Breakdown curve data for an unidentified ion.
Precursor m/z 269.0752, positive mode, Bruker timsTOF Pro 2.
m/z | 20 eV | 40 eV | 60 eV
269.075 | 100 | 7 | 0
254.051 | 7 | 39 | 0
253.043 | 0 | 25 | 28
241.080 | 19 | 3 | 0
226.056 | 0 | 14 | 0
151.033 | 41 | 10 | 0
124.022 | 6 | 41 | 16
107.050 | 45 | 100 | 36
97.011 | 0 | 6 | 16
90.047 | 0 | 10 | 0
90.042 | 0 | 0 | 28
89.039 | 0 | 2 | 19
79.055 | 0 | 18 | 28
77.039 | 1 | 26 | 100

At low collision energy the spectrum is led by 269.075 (C15H13N2OS+); at high energy, 77.039 (C6H5+) takes over.
Q: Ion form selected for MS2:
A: [M+H-CH3OH]+
Q: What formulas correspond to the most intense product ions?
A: 254.051 C14H10N2OS+, 253.043 C14H9N2OS+, 241.080 C14H13N2S+, 226.056 C13H10N2S+, 151.033 C7H7N2S+, 124.022 C6H6NS+, 107.050 C7H7O+, 90.047 C7H6+
Q: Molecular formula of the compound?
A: C16H16N2O2S
Q: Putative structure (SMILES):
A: CCc1cc(C#N)c(NC(=O)C(OC)c2ccccc2)s1
